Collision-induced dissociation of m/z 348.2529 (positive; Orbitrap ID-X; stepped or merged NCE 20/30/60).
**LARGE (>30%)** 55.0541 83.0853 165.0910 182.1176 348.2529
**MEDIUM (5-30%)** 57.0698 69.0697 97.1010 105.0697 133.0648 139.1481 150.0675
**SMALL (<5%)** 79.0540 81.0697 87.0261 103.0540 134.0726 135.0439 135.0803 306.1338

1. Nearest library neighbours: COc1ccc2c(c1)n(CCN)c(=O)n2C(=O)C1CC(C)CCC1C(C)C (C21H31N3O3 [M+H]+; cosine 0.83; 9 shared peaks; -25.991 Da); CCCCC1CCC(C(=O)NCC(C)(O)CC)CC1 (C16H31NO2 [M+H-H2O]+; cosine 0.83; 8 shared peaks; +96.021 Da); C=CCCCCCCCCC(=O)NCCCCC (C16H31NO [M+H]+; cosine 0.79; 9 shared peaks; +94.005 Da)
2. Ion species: [M+H]+
3. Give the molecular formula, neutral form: C21H33NO3
4. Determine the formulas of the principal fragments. 182.1176 C10H16NO2+, 165.0910 C10H13O2+, 150.0675 C9H10O2+, 97.1010 C7H13+, 83.0853 C6H11+, 69.0697 C5H9+, 57.0698 C4H9+, 55.0541 C4H7+
5. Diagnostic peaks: 57.0698 = butyl cation
6. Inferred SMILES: CCCCC1CCC(C(=O)NCCc2ccc(OC)c(OC)c2)CC1
